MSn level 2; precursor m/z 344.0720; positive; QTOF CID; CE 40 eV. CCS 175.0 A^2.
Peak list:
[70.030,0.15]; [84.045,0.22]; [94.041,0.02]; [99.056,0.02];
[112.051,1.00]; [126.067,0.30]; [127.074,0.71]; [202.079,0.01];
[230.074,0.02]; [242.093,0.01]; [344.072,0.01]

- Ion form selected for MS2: [M+H]+
- What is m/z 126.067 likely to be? C5H8N3O+
- Formula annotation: C13H14FN3O5S
- What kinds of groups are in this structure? carboxylic acid, methoxy, aniline nitrogen, sulfonamide, benzene ring, pyrazole, aryl fluoride
- SMILES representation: COc1cc(NS(=O)(=O)c2cc(C)cc(C(=O)O)c2F)nn1C
